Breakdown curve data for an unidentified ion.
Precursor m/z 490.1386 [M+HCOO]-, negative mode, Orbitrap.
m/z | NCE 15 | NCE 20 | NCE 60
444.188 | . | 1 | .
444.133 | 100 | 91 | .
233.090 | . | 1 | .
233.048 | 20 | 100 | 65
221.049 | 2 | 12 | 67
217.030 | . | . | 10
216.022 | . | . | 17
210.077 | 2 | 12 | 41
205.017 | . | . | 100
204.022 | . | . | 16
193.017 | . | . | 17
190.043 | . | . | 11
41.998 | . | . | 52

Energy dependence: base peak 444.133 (C22H23ClN3O5-) at low CE -> 205.017 (C10H6ClN2O-) at high CE.
{"fragments": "444.133 C22H23ClN3O5-; 233.048 C12H10ClN2O-; 221.049 C11H10ClN2O-; 216.022 C12H7ClNO-; 210.077 C10H12NO4-; 205.017 C10H6ClN2O-; 204.022 C11H7ClNO-; 193.017 C9H6ClN2O-", "formula": "C22H24ClN3O5", "class": "Organoheterocyclic compounds / Piperidines", "name": "7'-CHLORO-1-(3,4,5-TRIMETHOXYBENZOYL)-3',4'-DIHYDRO-1'H-SPIRO[PIPERIDINE-4,2'-QUINAZOLIN]-4'-ONE", "smiles": "c1(OC)cc(C(=O)N2CCC3(CC2)NC(=O)c2ccc(Cl)cc2N3)cc(OC)c1OC"}
